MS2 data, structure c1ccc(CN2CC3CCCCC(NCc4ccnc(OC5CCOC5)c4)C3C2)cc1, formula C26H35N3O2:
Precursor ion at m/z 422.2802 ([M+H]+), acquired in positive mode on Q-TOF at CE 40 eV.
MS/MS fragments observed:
M/Z  Int.
91.0549  0.71
109.1019  0.10
120.0815  0.05
134.0972  0.09
136.1128  0.05
226.1606  0.02
228.1756  1.00
245.1660  0.02
350.2237  0.03
352.2398  0.11
420.2643  0.02
422.2820  0.34
Ion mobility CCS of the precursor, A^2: 197.6
